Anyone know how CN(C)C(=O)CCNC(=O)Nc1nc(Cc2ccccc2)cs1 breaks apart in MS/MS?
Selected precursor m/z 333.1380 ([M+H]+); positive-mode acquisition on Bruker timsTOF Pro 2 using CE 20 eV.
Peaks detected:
[[219.041,3];[217.043,52] C11H9N2OS+;[117.103,100] C5H13N2O+;[100.076,20] C5H10NO+]
CCS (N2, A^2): 179.9
